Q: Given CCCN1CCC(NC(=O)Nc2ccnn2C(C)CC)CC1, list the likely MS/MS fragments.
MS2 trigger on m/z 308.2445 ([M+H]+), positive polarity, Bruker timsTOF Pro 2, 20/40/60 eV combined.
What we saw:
strong (>30%): 126.128 [C8H16N+] 140.119 [C7H14N3+] 169.134 [C9H17N2O+] 308.244 [C16H30N5O+]
medium (5-30%): 84.056 [C3H6N3+] 84.081 [C5H10N+] 110.035 [C4H4N3O+] 143.155 [C8H19N2+] 166.098 [C8H12N3O+]
weak (<5%): 72.081 [C4H10N+] 82.040 [C3H4N3+] 98.097 [C6H12N+] 124.113 [C8H14N+] 141.103 [C7H13N2O+]
